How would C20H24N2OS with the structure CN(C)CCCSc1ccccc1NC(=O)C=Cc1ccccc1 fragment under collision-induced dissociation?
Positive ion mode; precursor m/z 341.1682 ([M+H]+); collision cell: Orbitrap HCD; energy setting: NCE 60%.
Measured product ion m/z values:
58.065 2
103.054 95
118.068 3
131.049 100
